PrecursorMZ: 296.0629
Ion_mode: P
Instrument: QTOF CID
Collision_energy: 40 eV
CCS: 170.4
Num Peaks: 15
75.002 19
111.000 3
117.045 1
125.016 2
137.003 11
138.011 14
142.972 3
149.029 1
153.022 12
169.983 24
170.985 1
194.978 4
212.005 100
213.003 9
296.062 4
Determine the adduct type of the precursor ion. [M+H]+
Predicted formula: C13H14ClN3OS
What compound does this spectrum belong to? N-[5-(4-chlorophenyl)-1,3,4-thiadiazol-2-yl]-2,2-dimethylpropanamide
Annotated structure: Clc1ccc(-c2nnc(NC(=O)C(C)(C)C)s2)cc1
